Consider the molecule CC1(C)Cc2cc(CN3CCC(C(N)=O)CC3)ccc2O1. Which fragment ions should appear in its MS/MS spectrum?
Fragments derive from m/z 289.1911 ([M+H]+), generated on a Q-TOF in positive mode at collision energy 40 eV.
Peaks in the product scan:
91.0545 6, 119.0496 14, 133.0653 2, 143.0862 4, 161.0970 100
